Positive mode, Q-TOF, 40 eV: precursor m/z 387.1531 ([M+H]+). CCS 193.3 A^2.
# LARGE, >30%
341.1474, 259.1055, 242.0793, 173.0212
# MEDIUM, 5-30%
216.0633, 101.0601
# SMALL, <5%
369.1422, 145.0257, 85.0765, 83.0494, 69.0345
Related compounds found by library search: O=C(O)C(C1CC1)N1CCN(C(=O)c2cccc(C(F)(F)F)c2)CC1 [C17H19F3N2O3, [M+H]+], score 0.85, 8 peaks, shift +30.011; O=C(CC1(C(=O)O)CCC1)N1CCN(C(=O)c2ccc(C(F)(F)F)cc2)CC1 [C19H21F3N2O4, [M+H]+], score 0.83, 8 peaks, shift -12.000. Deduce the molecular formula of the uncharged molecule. C18H21F3N2O4. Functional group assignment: carboxylic acid; amide; benzene ring; piperazine; trifluoromethyl. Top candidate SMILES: CC(CC(=O)O)CC(=O)N1CCN(C(=O)c2ccc(C(F)(F)F)cc2)CC1. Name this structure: 3-methyl-5-oxo-5-{4-[4-(trifluoromethyl)benzoyl]piperazin-1-yl}pentanoic acid.
